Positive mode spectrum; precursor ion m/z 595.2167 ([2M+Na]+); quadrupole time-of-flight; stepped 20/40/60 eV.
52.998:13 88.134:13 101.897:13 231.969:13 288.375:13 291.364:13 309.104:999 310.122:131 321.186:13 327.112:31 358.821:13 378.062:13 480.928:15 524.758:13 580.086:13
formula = C16H18N2OS
fragments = 309.104 C16H18N2NaOS+
name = 5-(2-tert-butyl-1,3-thiazol-4-yl)-1-methyl-2,3-dihydro-1H-indol-2-one
smiles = CC(C)(C)c1nc(-c2ccc3c(c2)CC(=O)N3C)cs1
